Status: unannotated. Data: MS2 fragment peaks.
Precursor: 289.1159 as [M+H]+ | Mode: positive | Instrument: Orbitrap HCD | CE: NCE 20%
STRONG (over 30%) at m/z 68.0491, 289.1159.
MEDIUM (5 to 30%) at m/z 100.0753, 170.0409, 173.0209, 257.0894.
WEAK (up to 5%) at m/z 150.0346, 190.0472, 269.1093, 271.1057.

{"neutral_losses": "CH4O (methanol) to 257.0894", "formula": "C13H15F3N2O2", "smiles": "COC1CNCC1NC(=O)c1ccccc1C(F)(F)F"}
